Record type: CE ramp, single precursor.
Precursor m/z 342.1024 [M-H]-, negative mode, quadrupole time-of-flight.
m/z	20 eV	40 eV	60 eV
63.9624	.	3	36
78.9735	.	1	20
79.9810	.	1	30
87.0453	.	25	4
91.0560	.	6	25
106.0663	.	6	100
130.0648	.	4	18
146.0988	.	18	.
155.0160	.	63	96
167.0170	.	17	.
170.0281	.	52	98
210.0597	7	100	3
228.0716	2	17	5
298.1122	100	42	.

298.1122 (C14H20NO4S-) dominates at low energy and 106.0663 (C7H8N-) at high energy.
{"formula": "C15H21NO6S", "smiles": "C(C)(COC1CCOC1)NS(=O)(=O)c1cccc(C)c1C(=O)O", "name": "2-methyl-6-{[1-(oxolan-3-yloxy)propan-2-yl]sulfamoyl}benzoic acid"}
